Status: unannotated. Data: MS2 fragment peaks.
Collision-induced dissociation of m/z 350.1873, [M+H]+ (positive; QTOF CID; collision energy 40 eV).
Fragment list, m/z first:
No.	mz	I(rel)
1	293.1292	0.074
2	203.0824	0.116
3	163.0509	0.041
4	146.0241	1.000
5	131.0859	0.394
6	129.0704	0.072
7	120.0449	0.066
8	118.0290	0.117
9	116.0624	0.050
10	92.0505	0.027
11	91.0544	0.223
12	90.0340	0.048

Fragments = 293.1292 C18H17N2O2+, 203.0824 C11H11N2O2+, 146.0241 C8H4NO2+, 131.0859 C10H11+, 129.0704 C10H9+, 120.0449 C7H6NO+, 118.0290 C7H4NO+, 91.0544 C7H7+
Formula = C21H23N3O2
Rdbe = 12
Groups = amide; urea; benzene ring
Smiles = O=C(Nc1cccc(C(=O)N2CC(Cc3ccccc3)C2)c1)NC1CC1
